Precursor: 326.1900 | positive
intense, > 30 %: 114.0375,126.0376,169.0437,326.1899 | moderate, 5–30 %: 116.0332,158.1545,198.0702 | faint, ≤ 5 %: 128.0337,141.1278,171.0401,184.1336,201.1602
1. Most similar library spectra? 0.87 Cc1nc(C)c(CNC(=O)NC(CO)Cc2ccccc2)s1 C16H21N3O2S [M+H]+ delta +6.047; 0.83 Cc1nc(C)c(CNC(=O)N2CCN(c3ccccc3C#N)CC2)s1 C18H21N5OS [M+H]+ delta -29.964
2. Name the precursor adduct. [M+H]+
3. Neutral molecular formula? C16H27N3O2S
4. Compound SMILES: Cc1nc(C)c(CNC(=O)NCC2CCOC2C(C)(C)C)s1
5. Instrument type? Bruker timsTOF Pro 2
6. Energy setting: 20 eV
7. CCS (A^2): 177.7
